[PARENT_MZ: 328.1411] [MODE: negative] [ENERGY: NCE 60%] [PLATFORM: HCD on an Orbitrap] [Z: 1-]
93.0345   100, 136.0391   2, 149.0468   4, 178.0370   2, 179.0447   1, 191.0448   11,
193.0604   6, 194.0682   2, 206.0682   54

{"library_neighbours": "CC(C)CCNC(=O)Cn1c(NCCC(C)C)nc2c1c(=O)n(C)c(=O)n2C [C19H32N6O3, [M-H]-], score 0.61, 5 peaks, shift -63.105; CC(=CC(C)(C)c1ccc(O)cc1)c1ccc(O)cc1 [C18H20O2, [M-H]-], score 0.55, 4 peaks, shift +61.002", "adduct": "[M-H]-", "neutral_mass": "329.1488", "candidate_formulas": "C16H19N5O3 (-1.3 ppm), C11H19F4N5O2 (+2.7 ppm), C15H23NO7 (+2.8 ppm); 21 CHNOPSFCl formulas within 5 ppm", "formula": "C16H19N5O3", "smiles": "Cn1c(=O)c2c(nc(N)n2CCCOc2ccccc2)n(C)c1=O"}
